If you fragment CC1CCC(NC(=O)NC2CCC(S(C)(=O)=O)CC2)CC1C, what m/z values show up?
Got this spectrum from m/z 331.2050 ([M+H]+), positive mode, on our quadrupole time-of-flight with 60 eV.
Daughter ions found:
SMALL, <5%: 62.9898 [CH3OS+], 98.0966 [C6H12N+]
MEDIUM, 5-30%: 69.0701 [C5H9+], 77.0388 [C6H5+]
LARGE, >30%: 79.0543 [C6H7+], 81.0005 [CH5O2S+], 81.0699 [C6H9+]
CCS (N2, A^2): 183.7
